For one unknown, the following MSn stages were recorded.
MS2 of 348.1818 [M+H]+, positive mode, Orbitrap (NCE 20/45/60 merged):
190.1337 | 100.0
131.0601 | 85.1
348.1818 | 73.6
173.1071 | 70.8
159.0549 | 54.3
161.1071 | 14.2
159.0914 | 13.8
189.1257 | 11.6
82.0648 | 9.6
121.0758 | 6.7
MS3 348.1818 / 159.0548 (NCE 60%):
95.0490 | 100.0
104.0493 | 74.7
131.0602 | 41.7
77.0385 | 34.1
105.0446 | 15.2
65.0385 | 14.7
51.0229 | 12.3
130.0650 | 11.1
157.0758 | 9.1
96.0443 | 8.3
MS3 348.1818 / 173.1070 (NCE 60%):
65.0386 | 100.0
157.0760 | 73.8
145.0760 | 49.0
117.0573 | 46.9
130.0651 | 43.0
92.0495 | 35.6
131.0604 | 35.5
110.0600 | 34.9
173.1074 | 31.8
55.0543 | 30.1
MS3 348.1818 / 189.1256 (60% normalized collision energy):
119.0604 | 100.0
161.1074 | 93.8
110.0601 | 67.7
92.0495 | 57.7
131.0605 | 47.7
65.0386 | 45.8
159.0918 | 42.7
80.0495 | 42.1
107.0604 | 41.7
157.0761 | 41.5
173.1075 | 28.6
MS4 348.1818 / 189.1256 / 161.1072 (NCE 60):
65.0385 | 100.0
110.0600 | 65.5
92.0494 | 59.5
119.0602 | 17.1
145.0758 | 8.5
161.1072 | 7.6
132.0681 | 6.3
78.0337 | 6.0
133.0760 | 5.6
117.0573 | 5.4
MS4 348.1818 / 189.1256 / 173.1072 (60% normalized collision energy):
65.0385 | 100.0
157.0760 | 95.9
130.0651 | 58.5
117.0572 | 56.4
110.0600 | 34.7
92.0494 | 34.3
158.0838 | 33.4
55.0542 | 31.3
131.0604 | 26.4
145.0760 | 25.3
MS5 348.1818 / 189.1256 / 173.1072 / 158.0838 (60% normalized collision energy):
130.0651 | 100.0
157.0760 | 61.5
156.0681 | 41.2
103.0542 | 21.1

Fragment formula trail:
C20H22N5O+, minus C11H15N3 gives C9H7N2O+
C20H22N5O+, minus C9H9N3O gives C11H13N2+
C20H22N5O+, minus C9H7N2O gives C11H15N3+, minus CH2N gives C10H13N2+
C20H22N5O+, minus C9H7N2O gives C11H15N3+, minus H2N gives C11H13N2+, minus CH3 gives C10H10N2+
1. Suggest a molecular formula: C20H21N5O
2. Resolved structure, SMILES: O=C(Cc1[nH]nc2ccccc12)N1Cc2ncccc2N2CCCC2C1
